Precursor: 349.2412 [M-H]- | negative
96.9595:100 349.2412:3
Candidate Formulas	C19H31FN4O (+0.8 ppm), C18H38O4S (-1.7 ppm), C19H39FS2 (+2.2 ppm); 9 CHNOPSFCl formulas within 5 ppm
Formula	C18H38O4S
Diagnostic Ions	96.9595 = hydrogen sulfate
Class	Organic acids and derivatives > Organic sulfuric acids and derivatives
Smiles	CCCCCCCCCCCCCCCCCCOS(=O)(=O)O
Name	Sulfuric acid, monooctadecyl ester
Reported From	Colossendeis angusta, Aplidium turbinatum
Instrument	Orbitrap ID-X
Collision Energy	60% (normalized)
